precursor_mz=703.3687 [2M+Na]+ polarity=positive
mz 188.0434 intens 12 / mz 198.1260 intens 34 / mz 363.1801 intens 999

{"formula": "C19H24N4O2", "groups": "methoxy, urea, benzene ring, pyrrolidine, pyrimidine", "name": "N-[6-(methoxymethyl)pyrimidin-4-yl]-2-(2-phenylethyl)pyrrolidine-1-carboxamide", "smiles": "COCc1cc(NC(=O)N2CCCC2CCc2ccccc2)ncn1", "instrument": "Bruker timsTOF Pro 2", "collision_energy": "stepped 20/40/60 eV", "ccs": "266.3"}
